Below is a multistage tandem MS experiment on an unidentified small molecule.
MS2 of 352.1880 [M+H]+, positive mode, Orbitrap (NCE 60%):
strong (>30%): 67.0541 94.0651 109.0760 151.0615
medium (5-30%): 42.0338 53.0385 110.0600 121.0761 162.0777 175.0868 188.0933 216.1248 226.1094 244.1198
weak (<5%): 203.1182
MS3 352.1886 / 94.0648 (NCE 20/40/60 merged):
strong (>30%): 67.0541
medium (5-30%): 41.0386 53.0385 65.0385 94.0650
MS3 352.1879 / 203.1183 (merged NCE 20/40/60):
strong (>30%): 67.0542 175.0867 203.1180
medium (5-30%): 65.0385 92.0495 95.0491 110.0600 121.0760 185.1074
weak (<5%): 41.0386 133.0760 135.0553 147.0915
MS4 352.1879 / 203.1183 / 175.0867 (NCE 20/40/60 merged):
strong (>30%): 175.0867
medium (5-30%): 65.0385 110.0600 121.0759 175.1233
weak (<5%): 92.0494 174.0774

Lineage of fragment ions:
C18H22N7O+, minus C12H14N6O gives C6H8N+
C18H22N7O+, minus C6H7N5 gives C12H15N2O+, minus C2H4 gives C10H11N2O+
FORMULA	C18H21N7O
SMILES	Cc1ccc(NC(=O)C2CCCN(c3ncnc4c3cnn4C)C2)nc1
